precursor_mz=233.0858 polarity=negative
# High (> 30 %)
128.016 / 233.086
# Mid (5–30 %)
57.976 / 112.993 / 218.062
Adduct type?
[M-H]-
Formulas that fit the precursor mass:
C10H16ClFN2O (-1.9 ppm), C13H15ClN2 (+3.0 ppm), C11H14N4S (-3.6 ppm); 8 CHNOPSFCl formulas within 5 ppm
Composition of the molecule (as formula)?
C11H14N4S
Peak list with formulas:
218.062 C10H10N4S-, 128.016 C3H4N4S-, 112.993 C2HN4S-
Output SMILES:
CSc1n[nH]c(NCc2cccc(C)c2)n1
Instrument:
Orbitrap ID-X
Collision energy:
NCE 20
